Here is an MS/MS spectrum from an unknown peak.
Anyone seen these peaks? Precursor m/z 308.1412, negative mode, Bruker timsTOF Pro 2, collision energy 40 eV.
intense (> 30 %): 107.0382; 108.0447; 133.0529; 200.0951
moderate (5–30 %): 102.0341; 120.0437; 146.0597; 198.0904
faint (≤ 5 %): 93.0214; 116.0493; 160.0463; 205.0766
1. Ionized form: [M-H]-
2. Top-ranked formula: C18H19N3O2
3. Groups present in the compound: amide; nitrile; benzene ring; pyridine
4. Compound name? N-(2-cyano-2-methylethyl)-3-{[(6-methylpyridin-3-yl)oxy]methyl}benzamide
5. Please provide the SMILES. Cc1ccc(OCc2cccc(C(=O)NCC(C)C#N)c2)cn1
